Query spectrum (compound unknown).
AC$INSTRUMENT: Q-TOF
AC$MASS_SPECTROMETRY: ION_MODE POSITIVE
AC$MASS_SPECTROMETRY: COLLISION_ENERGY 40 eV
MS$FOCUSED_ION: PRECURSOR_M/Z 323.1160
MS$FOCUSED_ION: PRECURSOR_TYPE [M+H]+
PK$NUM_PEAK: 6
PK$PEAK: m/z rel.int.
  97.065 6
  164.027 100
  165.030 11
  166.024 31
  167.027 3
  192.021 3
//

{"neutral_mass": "322.1084", "precursor_ion": "C16H20ClN2O3+", "fragments": "164.027 C9H7ClN+, 97.065 C6H9O+", "formula": "C16H19ClN2O3", "rdbe": "8", "groups": "amide, alcohol, benzene ring, indole, aryl chloride", "smiles": "O=C(Cc1c[nH]c2ccc(Cl)cc12)NC1(CO)CCOCC1"}
